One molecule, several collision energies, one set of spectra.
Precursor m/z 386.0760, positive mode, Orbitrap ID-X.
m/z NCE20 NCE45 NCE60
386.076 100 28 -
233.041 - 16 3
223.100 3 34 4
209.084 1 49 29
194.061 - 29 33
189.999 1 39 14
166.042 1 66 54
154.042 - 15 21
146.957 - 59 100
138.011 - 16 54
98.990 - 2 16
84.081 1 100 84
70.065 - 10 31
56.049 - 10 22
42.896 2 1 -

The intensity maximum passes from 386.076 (C16H21ClN3O2S2+) at low energy to 146.957 (C4H3O2S2+) at high energy.
- Anyone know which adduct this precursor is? [M+H]+
- Peak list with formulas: 233.041 C8H13N2O2S2+, 223.100 C12H16ClN2+, 209.084 C11H14ClN2+, 189.999 C6H8NO2S2+, 166.042 C9H9ClN+, 154.042 C8H9ClN+, 146.957 C4H3O2S2+, 138.011 C7H5ClN+
- Formula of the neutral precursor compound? C16H20ClN3O2S2
- Annotation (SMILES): O=S(=O)(NCCN1CCN(c2ccc(Cl)cc2)CC1)c1cccs1
